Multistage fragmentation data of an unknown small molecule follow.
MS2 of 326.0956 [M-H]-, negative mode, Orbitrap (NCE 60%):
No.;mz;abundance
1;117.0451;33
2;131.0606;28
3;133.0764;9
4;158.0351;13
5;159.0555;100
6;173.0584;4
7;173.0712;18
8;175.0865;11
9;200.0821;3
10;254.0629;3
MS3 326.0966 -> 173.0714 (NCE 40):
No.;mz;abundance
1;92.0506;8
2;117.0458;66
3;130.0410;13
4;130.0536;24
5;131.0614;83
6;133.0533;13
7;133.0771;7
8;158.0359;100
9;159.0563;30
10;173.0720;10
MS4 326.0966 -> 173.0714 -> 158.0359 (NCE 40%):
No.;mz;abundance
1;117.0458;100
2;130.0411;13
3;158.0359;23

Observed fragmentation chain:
C17H16N3O2S- -(C7H7NOS)-> C10H9N2O-
1. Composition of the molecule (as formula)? C17H17N3O2S
2. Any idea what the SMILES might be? CC(=O)Nc1ccc(C2=NN(C(C)=O)C(c3cccs3)C2)cc1
